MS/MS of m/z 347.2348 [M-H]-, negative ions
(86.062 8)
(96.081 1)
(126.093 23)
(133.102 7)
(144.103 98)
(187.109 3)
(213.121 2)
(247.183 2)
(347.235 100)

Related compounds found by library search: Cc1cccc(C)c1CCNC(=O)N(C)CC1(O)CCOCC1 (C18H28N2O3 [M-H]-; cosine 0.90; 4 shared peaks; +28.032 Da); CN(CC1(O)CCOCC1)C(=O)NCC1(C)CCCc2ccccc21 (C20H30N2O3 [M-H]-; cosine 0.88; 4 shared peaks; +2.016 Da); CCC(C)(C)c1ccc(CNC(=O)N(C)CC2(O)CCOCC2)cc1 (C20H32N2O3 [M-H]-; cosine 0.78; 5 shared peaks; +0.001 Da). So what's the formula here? C20H32N2O3. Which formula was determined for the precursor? C20H31N2O3-. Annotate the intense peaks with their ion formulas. 144.103 C7H14NO2-; 126.093 C7H12NO-; 86.062 C4H8NO-. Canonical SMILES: CC(Cc1ccc(C(C)C)cc1)NC(=O)N(C)CC1(O)CCOCC1. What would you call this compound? 1-[(4-hydroxyoxan-4-yl)methyl]-1-methyl-3-{1-[4-(propan-2-yl)phenyl]propan-2-yl}urea. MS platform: Bruker timsTOF Pro 2. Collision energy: 20 eV. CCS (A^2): 193.6.
